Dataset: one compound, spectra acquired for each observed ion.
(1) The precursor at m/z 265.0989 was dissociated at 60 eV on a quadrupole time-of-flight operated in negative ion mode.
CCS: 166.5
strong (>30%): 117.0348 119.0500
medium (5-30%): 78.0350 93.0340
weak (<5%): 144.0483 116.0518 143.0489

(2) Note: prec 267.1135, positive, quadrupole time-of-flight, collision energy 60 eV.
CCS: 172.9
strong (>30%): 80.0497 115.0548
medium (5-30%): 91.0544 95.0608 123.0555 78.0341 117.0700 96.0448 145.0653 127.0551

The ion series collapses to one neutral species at 266.1062 from 265.0989 as [M-H]-, 266.1062 from 267.1135 as [M+H]+.
{"formula": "C16H14N2O2", "fragments": "from the [M+H]+ precursor, 123.0555 C6H7N2O+; 115.0548 C9H7+; 95.0608 C5H7N2+; 91.0544 C7H7+; 80.0497 C5H6N+", "smiles": "CC(NC(=O)c1ccncc1)c1cc2ccccc2o1"}
